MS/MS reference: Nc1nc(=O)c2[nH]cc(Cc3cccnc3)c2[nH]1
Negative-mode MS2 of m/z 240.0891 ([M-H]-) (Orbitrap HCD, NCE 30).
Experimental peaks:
strong (>30%): 223.062 [C12H7N4O-]
medium (5-30%): 240.089 [C12H10N5O-] 197.083 [C11H9N4-] 168.056 105.033 [C5H3N3-]
weak (<5%): 172.087
